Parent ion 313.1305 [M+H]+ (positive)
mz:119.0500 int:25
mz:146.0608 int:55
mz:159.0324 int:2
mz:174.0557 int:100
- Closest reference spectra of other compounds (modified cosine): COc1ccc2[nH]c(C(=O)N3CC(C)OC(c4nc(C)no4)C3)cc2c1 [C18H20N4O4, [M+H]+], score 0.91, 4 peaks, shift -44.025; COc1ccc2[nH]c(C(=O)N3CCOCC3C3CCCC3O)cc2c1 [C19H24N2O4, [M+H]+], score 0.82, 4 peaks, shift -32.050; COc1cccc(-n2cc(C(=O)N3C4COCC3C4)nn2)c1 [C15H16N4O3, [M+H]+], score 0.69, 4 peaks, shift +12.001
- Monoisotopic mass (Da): 312.1222
- Formula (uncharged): C16H16N4O3
- Formula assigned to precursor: C16H17N4O3+
- Structural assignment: COc1ccc2[nH]c(C(=O)NCc3nnc(C4CC4)o3)cc2c1
- MS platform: Bruker timsTOF Pro 2
- CE: 40 eV
- CCS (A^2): 180.3
